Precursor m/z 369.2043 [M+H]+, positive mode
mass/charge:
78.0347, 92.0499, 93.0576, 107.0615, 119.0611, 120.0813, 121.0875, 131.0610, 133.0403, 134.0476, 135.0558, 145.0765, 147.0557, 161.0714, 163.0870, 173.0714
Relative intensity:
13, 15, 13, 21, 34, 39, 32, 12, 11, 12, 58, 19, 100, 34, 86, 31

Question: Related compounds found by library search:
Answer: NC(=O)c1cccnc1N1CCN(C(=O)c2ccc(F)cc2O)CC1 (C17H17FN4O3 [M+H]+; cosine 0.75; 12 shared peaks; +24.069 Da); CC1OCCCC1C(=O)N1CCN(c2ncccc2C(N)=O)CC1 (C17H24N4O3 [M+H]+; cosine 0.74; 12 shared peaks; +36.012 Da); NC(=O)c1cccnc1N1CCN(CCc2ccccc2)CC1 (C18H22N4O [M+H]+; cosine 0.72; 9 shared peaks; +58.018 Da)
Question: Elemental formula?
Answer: C19H24N6O2
Question: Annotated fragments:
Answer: 173.0714 C10H9N2O+, 163.0870 C9H11N2O+, 161.0714 C9H9N2O+, 147.0557 C8H7N2O+, 135.0558 C7H7N2O+, 121.0875 C8H11N+, 120.0813 C8H10N+, 119.0611 C7H7N2+
Question: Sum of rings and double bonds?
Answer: 11
Question: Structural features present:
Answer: amide; urea; pyridine; piperazine
Question: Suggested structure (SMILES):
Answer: CCc1cnccc1CNC(=O)N1CCN(c2ncccc2C(N)=O)CC1
Question: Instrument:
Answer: Bruker timsTOF Pro 2
Question: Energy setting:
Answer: 60 eV
Question: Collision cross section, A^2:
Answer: 183.2
